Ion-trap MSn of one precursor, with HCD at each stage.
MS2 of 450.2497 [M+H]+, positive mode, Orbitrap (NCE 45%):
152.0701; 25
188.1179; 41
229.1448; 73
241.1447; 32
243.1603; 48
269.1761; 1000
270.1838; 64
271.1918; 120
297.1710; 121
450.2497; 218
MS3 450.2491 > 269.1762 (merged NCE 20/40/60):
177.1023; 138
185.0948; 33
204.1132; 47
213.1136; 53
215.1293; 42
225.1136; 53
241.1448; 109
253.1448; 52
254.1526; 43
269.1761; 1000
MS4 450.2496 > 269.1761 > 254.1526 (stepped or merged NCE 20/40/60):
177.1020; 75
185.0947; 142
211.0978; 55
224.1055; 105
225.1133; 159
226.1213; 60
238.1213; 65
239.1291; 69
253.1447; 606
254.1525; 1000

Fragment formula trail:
C25H32N5O3+ -(C9H11NO3)-> C16H21N4+ -(CH3)-> C15H18N4+
What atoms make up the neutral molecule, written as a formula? C25H31N5O3
State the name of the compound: 1-{2,3-DIETHYLPYRIDO[2,3-B]PYRAZIN-7-YL}-N-(2,4-DIMETHOXYPHENYL)PIPERIDINE-3-CARBOXAMIDE
Any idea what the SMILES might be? CCc1nc2cc(N3CCCC(C(=O)Nc4ccc(OC)cc4OC)C3)cnc2nc1CC
